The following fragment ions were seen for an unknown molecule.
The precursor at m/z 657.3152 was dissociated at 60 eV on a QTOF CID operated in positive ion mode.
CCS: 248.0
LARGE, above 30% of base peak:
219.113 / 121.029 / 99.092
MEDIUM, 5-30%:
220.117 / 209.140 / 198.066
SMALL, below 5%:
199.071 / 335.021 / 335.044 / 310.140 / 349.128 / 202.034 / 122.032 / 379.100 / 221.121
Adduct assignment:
[2M+H]+
Neutral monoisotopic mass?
328.1535
Can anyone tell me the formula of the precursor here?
C34H41N8O6+
Major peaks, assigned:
219.113 C12H15N2O2+; 209.140 C10H17N4O+; 121.029 C7H5O2+; 99.092 C5H11N2+
Formula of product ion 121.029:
C7H5O2+
From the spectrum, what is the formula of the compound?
C17H20N4O3
What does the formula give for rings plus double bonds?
10
Identify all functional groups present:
amide, phenol, tertiary amine, benzene ring, piperazine
Best-matching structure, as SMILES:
O=C(c1ccc(O)cc1)N1CCN(Cc2nc(C3CC3)no2)CC1
